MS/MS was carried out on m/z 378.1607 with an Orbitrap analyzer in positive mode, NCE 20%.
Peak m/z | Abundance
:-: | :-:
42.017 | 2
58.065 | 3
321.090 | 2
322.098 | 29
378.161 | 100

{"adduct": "[M+H]+", "candidate_formulas": "C12H26F3N5OS2 (+0.9 ppm), C22H20FN3O2 (-1.4 ppm), C17H29ClNO4P (+3.1 ppm); 48 CHNOPSFCl formulas within 5 ppm", "formula": "C22H20FN3O2", "precursor_ion": "C22H21FN3O2+", "fragments": "322.098 C18H13FN3O2+", "smiles": "CC(C)Cn1c(-c2ccc(F)cc2)nc2c(c(=O)c3ccccc3n2C)c1=O"}
